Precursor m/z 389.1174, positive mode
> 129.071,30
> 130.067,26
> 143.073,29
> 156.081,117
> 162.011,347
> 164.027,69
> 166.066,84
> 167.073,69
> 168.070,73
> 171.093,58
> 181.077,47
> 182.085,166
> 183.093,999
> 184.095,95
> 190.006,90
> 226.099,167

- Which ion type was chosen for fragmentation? [M+H]+
- Which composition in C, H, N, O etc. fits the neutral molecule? C22H17ClN4O
- Exercise: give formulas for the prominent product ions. 183.093 C12H11N2+, 162.011 C9H5ClN+, 156.081 C11H10N+
- Give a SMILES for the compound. O=C(c1nc2ccccc2cc1Cl)N1CCc2c(cnn2-c2ccccc2)C1
- Instrument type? Bruker timsTOF Pro 2
- Collision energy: 40 eV
- CCS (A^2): 195.6
